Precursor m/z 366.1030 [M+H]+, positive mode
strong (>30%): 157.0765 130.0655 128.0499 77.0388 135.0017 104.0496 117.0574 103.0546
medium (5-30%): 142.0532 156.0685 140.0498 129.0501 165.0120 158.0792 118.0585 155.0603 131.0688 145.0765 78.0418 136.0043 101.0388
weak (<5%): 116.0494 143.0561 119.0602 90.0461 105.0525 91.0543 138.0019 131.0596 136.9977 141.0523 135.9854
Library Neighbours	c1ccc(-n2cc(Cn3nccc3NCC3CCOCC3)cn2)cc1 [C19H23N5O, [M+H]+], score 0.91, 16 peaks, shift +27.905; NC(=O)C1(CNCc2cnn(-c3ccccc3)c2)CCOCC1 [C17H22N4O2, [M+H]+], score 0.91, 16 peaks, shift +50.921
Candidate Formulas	C13H10F3N9O (-0.9 ppm), C14H23NO6S2 (-2.6 ppm), C18H15N5O2S (+3.0 ppm), C11H18F3NO9 (+6.5 ppm); 115 CHNOPSFCl formulas within 10 ppm
Formula	C18H15N5O2S
Precursor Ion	C18H16N5O2S+
Diagnostic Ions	77.0388 = phenyl
Smiles	O=C(Cn1cnc2sccc2c1=O)NCc1cnn(-c2ccccc2)c1
Instrument	Bruker timsTOF Pro 2
Collision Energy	60 eV
Ccs	182.5
